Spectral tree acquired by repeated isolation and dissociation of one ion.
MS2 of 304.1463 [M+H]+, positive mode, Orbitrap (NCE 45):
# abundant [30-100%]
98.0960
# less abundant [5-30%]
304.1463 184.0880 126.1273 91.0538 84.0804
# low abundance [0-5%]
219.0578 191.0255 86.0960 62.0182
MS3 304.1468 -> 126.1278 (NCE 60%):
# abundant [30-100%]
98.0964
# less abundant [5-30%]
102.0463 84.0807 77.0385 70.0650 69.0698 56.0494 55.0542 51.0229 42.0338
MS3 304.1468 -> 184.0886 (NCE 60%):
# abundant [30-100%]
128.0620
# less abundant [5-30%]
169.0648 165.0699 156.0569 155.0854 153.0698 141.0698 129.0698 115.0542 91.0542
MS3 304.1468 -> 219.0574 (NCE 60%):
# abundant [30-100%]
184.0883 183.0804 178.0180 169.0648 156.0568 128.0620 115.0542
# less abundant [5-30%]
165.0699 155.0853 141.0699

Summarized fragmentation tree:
C18H23ClNO+ -(C10H7ClO)-> C8H16N+
C18H23ClNO+ -(C5H11N)-> C13H12ClO+
FORMULA	C18H22ClNO
SMILES	C1CCN(CCCOc2ccc(Cl)c3ccccc23)CC1
NAME	4-chloro-1-naphthyl 3-(1-piperidinyl)propyl ether
